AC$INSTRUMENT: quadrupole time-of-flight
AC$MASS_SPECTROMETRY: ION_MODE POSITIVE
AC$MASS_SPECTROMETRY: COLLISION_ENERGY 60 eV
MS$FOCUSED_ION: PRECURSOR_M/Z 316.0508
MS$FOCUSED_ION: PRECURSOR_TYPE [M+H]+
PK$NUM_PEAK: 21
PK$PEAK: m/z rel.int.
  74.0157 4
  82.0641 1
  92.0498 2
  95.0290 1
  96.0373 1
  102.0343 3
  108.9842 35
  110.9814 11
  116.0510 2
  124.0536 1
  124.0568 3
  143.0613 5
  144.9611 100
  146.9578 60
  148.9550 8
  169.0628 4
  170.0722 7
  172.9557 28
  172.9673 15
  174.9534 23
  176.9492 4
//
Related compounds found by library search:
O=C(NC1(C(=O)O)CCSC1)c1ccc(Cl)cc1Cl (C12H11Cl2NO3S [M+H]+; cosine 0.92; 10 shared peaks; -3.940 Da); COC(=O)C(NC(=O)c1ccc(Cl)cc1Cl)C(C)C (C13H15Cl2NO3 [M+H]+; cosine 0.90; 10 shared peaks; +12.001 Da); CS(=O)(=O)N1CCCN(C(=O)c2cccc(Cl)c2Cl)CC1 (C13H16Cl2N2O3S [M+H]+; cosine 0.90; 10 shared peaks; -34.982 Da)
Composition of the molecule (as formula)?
C14H15Cl2NO3
Fragment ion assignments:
172.9557 C7H3Cl2O+; 144.9611 C6H3Cl2+; 108.9842 C6H2Cl+; 74.0157 C6H2+
What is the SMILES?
O=C(O)CC1CCN(C(=O)c2ccc(Cl)c(Cl)c2)CC1
